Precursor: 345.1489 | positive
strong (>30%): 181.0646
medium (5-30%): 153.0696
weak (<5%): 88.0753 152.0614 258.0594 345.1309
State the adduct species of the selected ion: [M+H]+. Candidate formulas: C16H20N6OS (-0.9 ppm), C23H20O3 (+1.1 ppm), C11H23F2N4O4P (-2.5 ppm), C18H21ClN4O (+3.6 ppm), C18H20F4O2 (+4.9 ppm); 36 CHNOPSFCl formulas within 5 ppm. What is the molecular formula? C23H20O3. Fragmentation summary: 181.0646 C13H9O+; 153.0696 C12H9+. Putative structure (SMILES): CCc1ccc(C(=O)COC(=O)c2ccccc2-c2ccccc2)cc1. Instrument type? Orbitrap ID-X. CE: NCE 30.
